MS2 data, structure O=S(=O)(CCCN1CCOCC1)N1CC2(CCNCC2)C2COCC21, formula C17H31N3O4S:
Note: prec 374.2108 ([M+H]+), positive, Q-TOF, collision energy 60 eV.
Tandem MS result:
m/z = 70.065; y = 0.036
m/z = 94.066; y = 0.022
m/z = 100.076; y = 1.000
m/z = 108.081; y = 0.020
m/z = 126.092; y = 0.134
m/z = 128.107; y = 0.034
m/z = 151.123; y = 0.039
m/z = 166.124; y = 0.027
m/z = 181.134; y = 0.038
m/z = 192.069; y = 0.146
m/z = 229.102; y = 0.023
